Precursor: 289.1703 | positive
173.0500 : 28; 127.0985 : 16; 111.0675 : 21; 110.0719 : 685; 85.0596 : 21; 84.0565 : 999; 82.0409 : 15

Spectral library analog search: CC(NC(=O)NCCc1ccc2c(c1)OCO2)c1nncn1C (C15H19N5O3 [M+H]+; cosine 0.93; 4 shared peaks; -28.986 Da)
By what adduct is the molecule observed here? [M+H]+
Theoretical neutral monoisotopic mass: 288.1620
Candidate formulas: C20H20N2 (+1.3 ppm), C10H18F2N8 (+2.7 ppm), C12H24N4O2S (+3.6 ppm), C19H25Cl (-5.0 ppm); 16 CHNOPSFCl formulas within 10 ppm
What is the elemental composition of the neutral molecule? C12H24N4O2S
Which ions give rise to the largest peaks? 110.0719 C5H8N3+; 84.0565 C3H6N3+
Equivalents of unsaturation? 3
Substructures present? sulfonamide
Name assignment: 2,3,3-trimethyl-N-[1-(4-methyl-4H-1,2,4-triazol-3-yl)ethyl]butane-1-sulfonamide
Best-matching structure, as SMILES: CC(NS(=O)(=O)CC(C)C(C)(C)C)c1nncn1C
MS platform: Bruker timsTOF Pro 2
CE: 40 eV
Collision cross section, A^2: 171.4
